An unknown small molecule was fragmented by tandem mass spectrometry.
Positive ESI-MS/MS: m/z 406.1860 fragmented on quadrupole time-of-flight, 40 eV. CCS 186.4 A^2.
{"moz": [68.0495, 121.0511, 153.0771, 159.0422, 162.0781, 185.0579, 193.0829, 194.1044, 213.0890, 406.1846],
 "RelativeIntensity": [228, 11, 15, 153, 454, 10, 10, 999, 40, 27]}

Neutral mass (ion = [M+H]+): 406.1860 - 1.0073 = 405.1787 Da.
Even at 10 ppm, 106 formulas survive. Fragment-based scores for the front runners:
C17H23F4N5O2 -0.2 ppm, 100%
C20H22F3N5O +2.7 ppm, 100%
C22H23N5O3 -3.4 ppm, 100%
No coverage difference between C20H22F3N5O and C22H23N5O3 was observed; formula = C20H22F3N5O (+2.7 ppm, RDBE 11).
Identify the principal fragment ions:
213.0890 C12H12F3+, loss of C8H11N5O
194.1044 C8H12N5O+, loss of C12H11F3
159.0422 C8H6F3+, loss of C12H17N5O
68.0495 C4H6N+, loss of C16H17F3N4O
Substructure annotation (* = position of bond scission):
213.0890 *C1CCCC1c1ccc(C(F)(F)F)cc1
194.1044 *N(C)c1cc(COC)nc2ncnn12
159.0422 *C(*)c1ccc(C(F)(F)F)cc1
Identified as COCc1cc(N(C)C2CCCC2c2ccc(C(F)(F)F)cc2)n2ncnc2n1 (molecular formula C20H22F3N5O).
